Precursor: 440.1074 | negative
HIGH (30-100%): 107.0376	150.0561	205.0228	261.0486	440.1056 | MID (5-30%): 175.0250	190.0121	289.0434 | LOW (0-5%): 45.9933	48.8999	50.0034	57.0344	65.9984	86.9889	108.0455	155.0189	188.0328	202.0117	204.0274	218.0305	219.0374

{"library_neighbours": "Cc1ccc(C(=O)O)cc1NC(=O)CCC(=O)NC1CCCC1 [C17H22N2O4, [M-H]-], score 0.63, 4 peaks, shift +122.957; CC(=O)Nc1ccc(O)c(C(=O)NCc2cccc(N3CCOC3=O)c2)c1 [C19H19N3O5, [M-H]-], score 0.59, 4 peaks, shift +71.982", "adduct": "[M-H]-", "formula": "C19H18F3N3O6", "class": "Benzenoids > Benzene and substituted derivatives > Anilides", "groups": "amide; alcohol; nitro; benzene ring; trifluoromethyl", "smiles": "CC(=O)Nc1ccc(OCC(C)(O)C(=O)Nc2ccc([N+](=O)[O-])c(C(F)(F)F)c2)cc1", "name": "Andarine", "instrument": "Orbitrap ID-X", "collision_energy": "merged NCE 20/30/60"}
